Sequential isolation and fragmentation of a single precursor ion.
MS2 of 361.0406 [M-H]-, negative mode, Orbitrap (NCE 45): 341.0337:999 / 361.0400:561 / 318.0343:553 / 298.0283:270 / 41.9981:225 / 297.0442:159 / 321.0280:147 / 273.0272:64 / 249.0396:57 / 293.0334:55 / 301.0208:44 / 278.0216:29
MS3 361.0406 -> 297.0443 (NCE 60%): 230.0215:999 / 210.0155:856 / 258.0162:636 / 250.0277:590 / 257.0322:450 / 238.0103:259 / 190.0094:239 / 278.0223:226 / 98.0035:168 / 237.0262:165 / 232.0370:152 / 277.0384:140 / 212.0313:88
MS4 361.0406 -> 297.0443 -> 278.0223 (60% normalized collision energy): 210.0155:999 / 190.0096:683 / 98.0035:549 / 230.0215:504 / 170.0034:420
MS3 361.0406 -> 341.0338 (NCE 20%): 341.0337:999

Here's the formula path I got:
C15H7F6N2O2- -(CHFO2)-> C14H6F5N2-
C15H7F6N2O2- -(FH)-> C15H6F5N2O2-
{"formula": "C15H8F6N2O2", "class": "Organoheterocyclic compounds > Benzimidazoles > Phenylbenzimidazoles", "smiles": "n1(-c2cc(C(F)(F)F)ccc2O)c(=O)[nH]c2cc(C(F)(F)F)ccc21"}
